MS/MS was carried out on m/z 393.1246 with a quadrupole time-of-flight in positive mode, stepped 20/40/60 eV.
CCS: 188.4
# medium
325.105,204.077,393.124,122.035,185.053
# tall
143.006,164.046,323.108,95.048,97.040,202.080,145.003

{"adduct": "[M+H]+", "neutral_mass": "392.1164", "precursor_ion": "C17H19ClFN6O2+", "fragments": "202.080 C10H14ClFN+, 185.053 C10H11ClF+, 122.035 C5H4N3O+, 97.040 C4H5N2O+", "formula": "C17H18ClFN6O2", "rdbe": "11", "groups": "amide; benzene ring; aryl fluoride; aryl chloride", "smiles": "Cc1nc(Cn2cc(C(=O)NCC(C)(C)c3cccc(Cl)c3F)nn2)no1"}
